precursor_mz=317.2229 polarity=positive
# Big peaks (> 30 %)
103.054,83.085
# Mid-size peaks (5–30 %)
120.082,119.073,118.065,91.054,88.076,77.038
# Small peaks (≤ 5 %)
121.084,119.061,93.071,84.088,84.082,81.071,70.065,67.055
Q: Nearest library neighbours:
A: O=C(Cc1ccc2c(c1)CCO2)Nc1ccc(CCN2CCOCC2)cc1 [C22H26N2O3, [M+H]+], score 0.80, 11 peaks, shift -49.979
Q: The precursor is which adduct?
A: [M+H]+
Q: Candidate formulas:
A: C19H28N2O2 (+1.7 ppm), C14H29ClN6 (+4.4 ppm), C17H27F3N2 (+9.5 ppm); 12 CHNOPSFCl formulas within 10 ppm
Q: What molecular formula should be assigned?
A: C19H28N2O2
Q: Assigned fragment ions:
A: 120.082 C8H10N+; 118.065 C8H8N+; 103.054 C8H7+; 91.054 C7H7+; 83.085 C6H11+
Q: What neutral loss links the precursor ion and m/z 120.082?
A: C11H19NO2
Q: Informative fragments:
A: 91.054 = benzyl/tropylium; 77.038 = phenyl
Q: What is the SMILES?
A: CCC1(C(=O)NCC(c2ccccc2)N2CCOCC2)CCC1
Q: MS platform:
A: Bruker timsTOF Pro 2
Q: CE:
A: 60 eV
Q: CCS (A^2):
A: 178.4
